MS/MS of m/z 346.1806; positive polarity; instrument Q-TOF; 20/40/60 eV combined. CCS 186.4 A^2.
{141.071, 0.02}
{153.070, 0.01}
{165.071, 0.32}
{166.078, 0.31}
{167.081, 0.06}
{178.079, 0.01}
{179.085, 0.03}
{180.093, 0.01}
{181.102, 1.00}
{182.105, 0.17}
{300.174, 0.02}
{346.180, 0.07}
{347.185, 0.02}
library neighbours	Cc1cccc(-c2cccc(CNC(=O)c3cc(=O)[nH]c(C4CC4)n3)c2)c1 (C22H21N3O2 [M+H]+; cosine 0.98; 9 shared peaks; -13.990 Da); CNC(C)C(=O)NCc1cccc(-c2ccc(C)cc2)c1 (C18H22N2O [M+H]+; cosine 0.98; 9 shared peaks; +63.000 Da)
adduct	[M+H]+
formula	C23H23NO2
fragments	181.102 C14H13+, 179.085 C14H11+, 166.078 C13H10+, 165.071 C13H9+
groups	carboxylic acid, secondary amine, benzene ring
smiles	Cc1ccc(-c2cccc(CNC(Cc3ccccc3)C(=O)O)c2)cc1
